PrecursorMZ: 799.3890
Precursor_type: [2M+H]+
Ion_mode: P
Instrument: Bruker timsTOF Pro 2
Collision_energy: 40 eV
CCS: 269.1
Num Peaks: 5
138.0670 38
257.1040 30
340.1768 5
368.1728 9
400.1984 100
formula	C20H25N5O4
smiles	COC(=O)C1CCCCN1C(=O)c1cccc(NC(=O)CCc2cn(C)nn2)c1
